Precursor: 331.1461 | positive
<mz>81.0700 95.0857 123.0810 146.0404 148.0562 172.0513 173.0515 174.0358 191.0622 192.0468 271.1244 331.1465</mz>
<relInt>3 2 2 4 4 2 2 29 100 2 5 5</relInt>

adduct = [M+H]+
candidate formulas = C18H19FN2O3 (+2.6 ppm), C10H18N8O5 (-3.6 ppm), C10H24ClFN6OS (-5.0 ppm), C18H22ClF3 (+7.9 ppm); 61 CHNOPSFCl formulas within 10 ppm
formula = C18H19FN2O3
fragments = 271.1244 C16H16FN2O+, 191.0622 C10H8FN2O+, 174.0358 C10H5FNO+, 148.0562 C9H7FN+, 146.0404 C9H5FN+
neutral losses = C2H4O2 (acetic acid) to 271.1244
groups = carboxylic acid; amide; benzene ring; pyridine; aryl fluoride
smiles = c1cncc2c(C(=O)NC3(CC(=O)O)CCCCC3)ccc(F)c12
instrument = Bruker timsTOF Pro 2
collision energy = 40 eV
ccs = 177.6
